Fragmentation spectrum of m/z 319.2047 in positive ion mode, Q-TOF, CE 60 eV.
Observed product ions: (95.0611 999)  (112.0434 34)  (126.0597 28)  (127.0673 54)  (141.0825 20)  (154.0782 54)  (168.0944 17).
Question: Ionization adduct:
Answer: [M+H]+
Question: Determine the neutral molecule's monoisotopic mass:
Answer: 318.1968
Question: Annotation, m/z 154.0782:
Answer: C7H9FN3+
Question: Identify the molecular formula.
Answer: C16H23FN6
Question: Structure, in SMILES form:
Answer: CCc1ncnc(N2CCCN(Cc3cnn(C)c3)CC2)c1F
